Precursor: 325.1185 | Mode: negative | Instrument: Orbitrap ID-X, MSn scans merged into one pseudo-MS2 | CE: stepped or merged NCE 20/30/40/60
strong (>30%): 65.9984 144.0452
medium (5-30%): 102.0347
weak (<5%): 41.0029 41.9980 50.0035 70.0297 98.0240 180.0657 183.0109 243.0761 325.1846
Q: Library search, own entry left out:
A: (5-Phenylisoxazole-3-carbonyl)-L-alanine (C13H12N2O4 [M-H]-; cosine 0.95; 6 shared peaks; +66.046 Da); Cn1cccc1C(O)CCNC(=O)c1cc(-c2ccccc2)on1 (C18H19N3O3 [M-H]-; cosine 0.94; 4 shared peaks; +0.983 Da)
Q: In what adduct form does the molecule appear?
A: [M-H]-
Q: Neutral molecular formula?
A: C18H18N2O4
Q: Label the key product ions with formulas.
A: 180.0657 C9H10NO3-, 144.0452 C9H6NO-, 98.0240 C4H4NO2-, 65.9984 C3NO-, 50.0035 C3N-
Q: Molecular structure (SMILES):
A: CC(O)(CNC(=O)c1cc(-c2ccccc2)on1)Cc1ccco1
